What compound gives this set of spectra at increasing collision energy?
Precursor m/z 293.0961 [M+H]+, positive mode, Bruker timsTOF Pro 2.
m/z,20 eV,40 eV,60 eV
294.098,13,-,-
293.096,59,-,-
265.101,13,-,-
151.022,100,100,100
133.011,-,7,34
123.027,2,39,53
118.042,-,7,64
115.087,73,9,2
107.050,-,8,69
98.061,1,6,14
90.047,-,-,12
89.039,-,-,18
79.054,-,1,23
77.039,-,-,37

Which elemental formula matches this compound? C14H16N2O3S
Compound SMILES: CN1CCC(NC(=O)C2CSc3ccccc3O2)C1=O
